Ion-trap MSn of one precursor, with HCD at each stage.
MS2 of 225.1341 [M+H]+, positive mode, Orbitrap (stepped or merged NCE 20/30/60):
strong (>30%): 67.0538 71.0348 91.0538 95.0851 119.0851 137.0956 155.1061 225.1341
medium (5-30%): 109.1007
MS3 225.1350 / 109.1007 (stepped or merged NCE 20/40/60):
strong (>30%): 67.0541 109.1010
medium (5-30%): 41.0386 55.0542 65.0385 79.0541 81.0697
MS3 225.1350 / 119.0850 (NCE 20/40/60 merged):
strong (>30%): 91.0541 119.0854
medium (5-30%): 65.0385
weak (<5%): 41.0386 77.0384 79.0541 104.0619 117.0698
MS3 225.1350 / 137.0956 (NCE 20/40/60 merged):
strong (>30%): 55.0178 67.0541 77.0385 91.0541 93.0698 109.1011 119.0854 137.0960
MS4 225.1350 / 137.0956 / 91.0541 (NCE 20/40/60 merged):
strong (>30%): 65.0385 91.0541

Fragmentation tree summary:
C10H17N4O2+, minus C2H4N4O2 gives C8H13+
C10H17N4O2+, minus CH6N4O2 gives C9H11+
C10H17N4O2+, minus CH4N4O gives C9H13O+, minus C2H6O gives C7H7+
Formula: C10H16N4O2
Class: Tetrazoles
Smiles: c1nnnn1CC1(CC(=O)O)CCCCC1
Name: [1-(1H-tetrazol-1-ylmethyl)cyclohexyl]acetic acid
